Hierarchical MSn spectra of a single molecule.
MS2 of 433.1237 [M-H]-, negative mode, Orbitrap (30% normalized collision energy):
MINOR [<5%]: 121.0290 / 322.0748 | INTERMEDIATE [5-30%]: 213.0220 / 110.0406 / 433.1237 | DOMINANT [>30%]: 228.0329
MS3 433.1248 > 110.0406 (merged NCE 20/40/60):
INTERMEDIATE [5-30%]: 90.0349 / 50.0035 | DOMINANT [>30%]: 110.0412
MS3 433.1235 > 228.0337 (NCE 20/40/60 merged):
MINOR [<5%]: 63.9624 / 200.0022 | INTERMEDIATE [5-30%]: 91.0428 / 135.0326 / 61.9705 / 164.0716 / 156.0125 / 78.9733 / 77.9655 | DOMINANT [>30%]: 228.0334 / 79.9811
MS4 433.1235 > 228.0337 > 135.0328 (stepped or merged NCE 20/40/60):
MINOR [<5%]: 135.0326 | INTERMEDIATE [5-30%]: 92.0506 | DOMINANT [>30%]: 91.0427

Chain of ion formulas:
C21H22FN2O5S- -(C15H17NO5S)-> C6H5FN-
C21H22FN2O5S- -(C12H12FNO)-> C9H10NO4S-
- What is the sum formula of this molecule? C21H23FN2O5S
- Translate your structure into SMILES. CCOC(=O)c1cccc(S(=O)(=O)N2CCC(C(=O)Nc3ccc(F)cc3)CC2)c1
